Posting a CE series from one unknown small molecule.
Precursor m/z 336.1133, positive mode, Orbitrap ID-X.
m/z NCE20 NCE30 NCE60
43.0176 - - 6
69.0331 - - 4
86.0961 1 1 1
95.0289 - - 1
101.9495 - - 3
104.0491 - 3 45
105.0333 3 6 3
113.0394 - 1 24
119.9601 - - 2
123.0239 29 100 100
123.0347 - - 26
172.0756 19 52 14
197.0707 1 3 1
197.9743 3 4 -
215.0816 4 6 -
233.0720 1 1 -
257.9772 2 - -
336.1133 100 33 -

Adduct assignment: [M+H]+
Formula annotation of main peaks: 172.0756 C11H10NO+
Suggest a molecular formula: C19H14FN3O2
Compound: 5-(3-fluorophenyl)-3-[(5-methyl-2-phenyl-1,3-oxazol-4-yl)methyl]-1,2,4-oxadiazole
Structure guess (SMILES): Cc1oc(-c2ccccc2)nc1Cc1noc(-c2cccc(F)c2)n1
